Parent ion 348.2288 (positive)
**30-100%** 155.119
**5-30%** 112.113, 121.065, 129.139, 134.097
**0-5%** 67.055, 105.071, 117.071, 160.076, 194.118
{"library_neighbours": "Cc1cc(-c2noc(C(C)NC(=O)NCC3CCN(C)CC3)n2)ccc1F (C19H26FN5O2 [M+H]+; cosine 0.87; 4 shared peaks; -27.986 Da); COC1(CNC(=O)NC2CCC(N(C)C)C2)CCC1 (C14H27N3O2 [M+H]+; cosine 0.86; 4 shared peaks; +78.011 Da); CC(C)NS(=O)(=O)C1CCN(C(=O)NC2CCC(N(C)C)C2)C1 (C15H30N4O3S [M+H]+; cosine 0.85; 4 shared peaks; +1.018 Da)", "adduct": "[M+H]+", "formula": "C19H29N3O3", "fragments": "155.119 C8H15N2O+, 134.097 C9H12N+, 129.139 C7H17N2+, 121.065 C8H9O+, 112.113 C7H14N+", "groups": "ester; methoxy; tertiary amine; urea; benzene ring", "smiles": "COC(=O)C(C)(CNC(=O)NC1CCC(N(C)C)C1)c1ccccc1", "instrument": "Bruker timsTOF Pro 2", "collision_energy": "40 eV", "ccs": "184.1"}
